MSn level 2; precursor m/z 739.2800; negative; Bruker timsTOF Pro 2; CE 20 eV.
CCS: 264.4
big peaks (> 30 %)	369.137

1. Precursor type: [2M-H]-
2. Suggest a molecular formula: C19H19FN4O3
